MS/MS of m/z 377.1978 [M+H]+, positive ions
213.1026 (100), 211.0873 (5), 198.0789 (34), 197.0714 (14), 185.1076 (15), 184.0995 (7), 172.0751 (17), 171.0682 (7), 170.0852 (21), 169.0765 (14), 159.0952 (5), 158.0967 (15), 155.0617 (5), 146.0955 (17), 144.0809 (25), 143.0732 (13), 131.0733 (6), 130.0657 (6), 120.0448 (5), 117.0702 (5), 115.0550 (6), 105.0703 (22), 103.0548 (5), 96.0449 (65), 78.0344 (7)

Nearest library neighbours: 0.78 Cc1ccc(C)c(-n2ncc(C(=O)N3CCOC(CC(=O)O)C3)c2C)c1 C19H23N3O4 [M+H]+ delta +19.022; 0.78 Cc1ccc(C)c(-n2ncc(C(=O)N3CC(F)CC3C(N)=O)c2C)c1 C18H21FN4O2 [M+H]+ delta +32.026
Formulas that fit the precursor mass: C22H24N4O2 (+1.6 ppm), C10H27F2N8O3P (-1.7 ppm), C14H28F4N4OS (-3.9 ppm), C14H29ClN8S (-5.1 ppm), C15H29FN6S2 (+6.9 ppm); 71 CHNOPSFCl formulas within 10 ppm
Formula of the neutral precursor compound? C22H24N4O2
Assigned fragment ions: 213.1026 C13H13N2O+, 198.0789 C12H10N2O+, 170.0852 C11H10N2+, 105.0703 C8H9+, 96.0449 C5H6NO+
Structure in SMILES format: Cc1ccc(C)c(-n2ncc(C(=O)N3CCC(Oc4cccnc4)C3)c2C)c1
MS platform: Bruker timsTOF Pro 2
Which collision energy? 60 eV
Collision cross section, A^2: 198.8
